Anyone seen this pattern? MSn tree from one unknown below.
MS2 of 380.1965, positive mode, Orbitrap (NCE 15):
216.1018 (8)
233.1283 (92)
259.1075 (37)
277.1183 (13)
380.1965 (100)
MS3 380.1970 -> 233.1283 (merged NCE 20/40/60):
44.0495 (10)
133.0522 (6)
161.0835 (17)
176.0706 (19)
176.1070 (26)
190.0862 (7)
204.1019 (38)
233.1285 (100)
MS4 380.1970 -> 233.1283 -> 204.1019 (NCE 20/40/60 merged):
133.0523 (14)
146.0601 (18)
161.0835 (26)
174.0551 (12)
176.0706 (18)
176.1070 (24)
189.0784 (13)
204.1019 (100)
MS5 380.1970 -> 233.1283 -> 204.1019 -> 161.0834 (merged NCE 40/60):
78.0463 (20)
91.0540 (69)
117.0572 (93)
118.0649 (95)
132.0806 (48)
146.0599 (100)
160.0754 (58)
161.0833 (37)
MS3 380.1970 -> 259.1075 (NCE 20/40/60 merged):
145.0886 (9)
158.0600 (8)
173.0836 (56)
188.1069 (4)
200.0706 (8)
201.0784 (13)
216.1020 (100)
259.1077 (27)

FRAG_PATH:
C22H26N3O3+ -(C9H9NO)-> C13H17N2O2+ -(CH3N)-> C12H14NO2+ -(C2H3O)-> C10H11NO+
C22H26N3O3+ -(C8H11N)-> C14H15N2O3+
Question: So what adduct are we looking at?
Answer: [M+H]+
Question: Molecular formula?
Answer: C22H25N3O3
Question: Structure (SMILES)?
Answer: COc1ccc2c(c1)C1(CCN(C(=O)NCCc3ccccc3)C1)C(=O)N2C
Question: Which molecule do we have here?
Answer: 5-METHOXY-1-METHYL-2-OXO-N-(2-PHENYLETHYL)-1,2-DIHYDROSPIRO[INDOLE-3,3'-PYRROLIDINE]-1'-CARBOXAMIDE
